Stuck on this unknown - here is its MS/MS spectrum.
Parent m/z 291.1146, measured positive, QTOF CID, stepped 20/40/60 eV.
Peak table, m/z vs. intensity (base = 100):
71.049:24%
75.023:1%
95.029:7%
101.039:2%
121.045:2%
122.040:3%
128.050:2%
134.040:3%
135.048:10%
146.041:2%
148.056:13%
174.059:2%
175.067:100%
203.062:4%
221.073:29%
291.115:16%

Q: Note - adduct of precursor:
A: [M+H]+
Q: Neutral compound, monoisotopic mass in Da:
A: 290.1067
Q: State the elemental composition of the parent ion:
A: C15H16FN2O3+
Q: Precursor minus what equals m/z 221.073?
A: C4H6O
Q: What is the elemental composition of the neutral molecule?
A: C15H15FN2O3
Q: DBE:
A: 9
Q: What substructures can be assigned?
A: ester; benzene ring; pyrazole; aryl fluoride
Q: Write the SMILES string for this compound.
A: O=C(Cc1ccn(-c2ccc(F)cc2)n1)OC1CCOC1
